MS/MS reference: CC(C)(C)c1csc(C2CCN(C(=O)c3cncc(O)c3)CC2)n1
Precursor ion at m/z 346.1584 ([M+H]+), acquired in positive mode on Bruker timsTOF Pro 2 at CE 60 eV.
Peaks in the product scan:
peakList = {76.019: (5, "C5H2N+"), 94.029: (100, "C5H4NO+"), 122.025: (18, "C6H4NO2+"), 124.040: (2, "C6H6NO2+"), 142.069: (6, "C7H12NS+"), 192.085: (4, "C11H14NS+"), 193.092: (4, "C11H15NS+"), 208.116: (8, "C12H18NS+"), 225.142: (4, "C12H21N2S+")}
